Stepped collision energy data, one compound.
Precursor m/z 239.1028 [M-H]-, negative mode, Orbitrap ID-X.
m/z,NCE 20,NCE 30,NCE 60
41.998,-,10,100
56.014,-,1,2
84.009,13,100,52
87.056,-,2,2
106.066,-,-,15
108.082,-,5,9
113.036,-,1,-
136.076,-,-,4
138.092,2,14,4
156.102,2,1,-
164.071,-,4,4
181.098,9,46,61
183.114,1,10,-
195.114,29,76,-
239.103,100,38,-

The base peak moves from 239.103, C11H15N2O4-, at the lowest energy to 41.998, CNO-, at the highest.
Chemical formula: C11H16N2O4. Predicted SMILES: CN1C(=O)N(CC(=O)O)C(=O)C12CCCCC2.
